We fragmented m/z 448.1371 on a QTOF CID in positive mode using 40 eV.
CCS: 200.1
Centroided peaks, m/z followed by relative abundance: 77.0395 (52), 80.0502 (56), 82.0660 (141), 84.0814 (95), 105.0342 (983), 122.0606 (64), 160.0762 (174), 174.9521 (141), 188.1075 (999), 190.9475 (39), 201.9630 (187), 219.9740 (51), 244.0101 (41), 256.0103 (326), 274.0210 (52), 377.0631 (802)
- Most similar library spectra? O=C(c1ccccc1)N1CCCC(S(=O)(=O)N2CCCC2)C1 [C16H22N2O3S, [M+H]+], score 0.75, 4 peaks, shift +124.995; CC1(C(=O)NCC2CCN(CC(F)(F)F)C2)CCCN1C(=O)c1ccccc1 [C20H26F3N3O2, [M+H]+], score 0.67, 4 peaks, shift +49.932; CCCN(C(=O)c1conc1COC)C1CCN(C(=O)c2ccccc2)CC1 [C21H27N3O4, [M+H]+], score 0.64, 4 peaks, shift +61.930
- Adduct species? [M+H]+
- Which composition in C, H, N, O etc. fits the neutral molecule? C21H25N3O4S2
- Formula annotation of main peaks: 377.0631 C17H17N2O4S2+; 188.1075 C12H14NO+; 105.0342 C7H5O+
- NEUTRAL_LOSSES: C4H9N (pyrrolidine) to 377.0631
- Motif-indicating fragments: 105.0342 = benzoyl, 84.0814 = tetrahydropyridinium (piperidine type), 77.0395 = phenyl
- Give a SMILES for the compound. O=C(NC1CCN(C(=O)c2sccc2S(=O)(=O)N2CCCC2)CC1)c1ccccc1
